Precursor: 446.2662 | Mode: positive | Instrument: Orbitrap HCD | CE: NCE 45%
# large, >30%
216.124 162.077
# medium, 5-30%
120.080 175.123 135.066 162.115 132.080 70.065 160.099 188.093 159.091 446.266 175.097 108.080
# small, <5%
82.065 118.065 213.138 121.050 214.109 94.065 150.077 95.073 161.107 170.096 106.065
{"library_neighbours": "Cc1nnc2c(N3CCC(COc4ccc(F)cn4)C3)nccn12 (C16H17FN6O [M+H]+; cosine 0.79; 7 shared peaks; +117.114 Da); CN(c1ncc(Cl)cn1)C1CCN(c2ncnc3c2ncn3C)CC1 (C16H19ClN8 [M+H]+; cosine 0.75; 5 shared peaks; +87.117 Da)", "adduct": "[M+H]+", "formula": "C25H31N7O", "smiles": "Cc1nnc2ccc(N3CCC(OCC#CCN4CCN(c5ccccc5)CC4)CC3)nn12", "name": "1-{4-[(1-{3-methyl-[1,2,4]triazolo[4,3-b]pyridazin-6-yl}piperidin-4-yl)oxy]but-2-yn-1-yl}-4-phenylpiperazine"}
